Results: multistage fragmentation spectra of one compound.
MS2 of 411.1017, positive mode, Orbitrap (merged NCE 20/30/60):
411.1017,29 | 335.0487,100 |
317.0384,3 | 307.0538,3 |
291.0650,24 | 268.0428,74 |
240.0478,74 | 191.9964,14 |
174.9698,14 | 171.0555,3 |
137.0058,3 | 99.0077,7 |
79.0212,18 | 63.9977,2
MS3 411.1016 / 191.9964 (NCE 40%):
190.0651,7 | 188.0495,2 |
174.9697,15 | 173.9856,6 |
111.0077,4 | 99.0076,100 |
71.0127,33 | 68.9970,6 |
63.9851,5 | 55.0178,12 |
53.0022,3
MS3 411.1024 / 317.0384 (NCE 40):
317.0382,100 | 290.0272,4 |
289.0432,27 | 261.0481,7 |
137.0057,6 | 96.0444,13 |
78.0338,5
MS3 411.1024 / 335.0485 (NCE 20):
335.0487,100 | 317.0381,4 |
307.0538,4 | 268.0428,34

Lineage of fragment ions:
C21H19N2O5S+, minus C3H10O3 gives C18H9N2O2S+
C21H19N2O5S+, minus C3H8O2 gives C18H11N2O3S+
Question: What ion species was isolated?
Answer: [M+H]+
Question: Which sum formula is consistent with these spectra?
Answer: C21H18N2O5S
Question: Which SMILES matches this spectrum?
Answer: COCCOC(=O)C1=C(N)Oc2c(c(=O)sc3ccccc23)C1c1cccnc1
